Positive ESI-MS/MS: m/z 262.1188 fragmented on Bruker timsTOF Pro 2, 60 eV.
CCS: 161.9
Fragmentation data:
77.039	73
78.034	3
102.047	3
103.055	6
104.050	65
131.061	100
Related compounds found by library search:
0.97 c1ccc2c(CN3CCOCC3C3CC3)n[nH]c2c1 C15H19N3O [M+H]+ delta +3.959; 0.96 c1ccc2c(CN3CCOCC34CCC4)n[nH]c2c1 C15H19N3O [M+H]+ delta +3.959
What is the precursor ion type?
[M+H]+
Composition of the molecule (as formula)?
C13H15N3O3
Composition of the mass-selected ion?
C13H16N3O3+
Assign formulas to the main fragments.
131.061 C8H7N2+; 77.039 C6H5+
Diagnostic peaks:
77.039 = phenyl
What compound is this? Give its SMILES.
O=C(Cc1n[nH]c2ccccc12)NCC1COCO1
